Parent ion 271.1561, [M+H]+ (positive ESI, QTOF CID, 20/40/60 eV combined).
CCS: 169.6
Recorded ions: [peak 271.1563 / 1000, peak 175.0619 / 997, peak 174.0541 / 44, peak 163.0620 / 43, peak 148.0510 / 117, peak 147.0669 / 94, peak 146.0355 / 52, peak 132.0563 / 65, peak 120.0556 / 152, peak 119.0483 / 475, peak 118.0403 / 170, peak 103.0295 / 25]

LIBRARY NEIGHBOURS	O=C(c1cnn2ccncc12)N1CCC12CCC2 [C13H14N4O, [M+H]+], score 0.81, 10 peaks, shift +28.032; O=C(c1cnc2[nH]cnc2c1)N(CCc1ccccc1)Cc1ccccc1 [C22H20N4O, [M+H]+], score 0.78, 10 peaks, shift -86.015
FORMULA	C15H18N4O
GROUPS	amide, pyridine, imidazole
NAME	2-cyclopentyl-1-{3H-imidazo[4,5-b]pyridine-6-carbonyl}azetidine
SMILES	O=C(c1cnc2[nH]cnc2c1)N1CCC1C1CCCC1
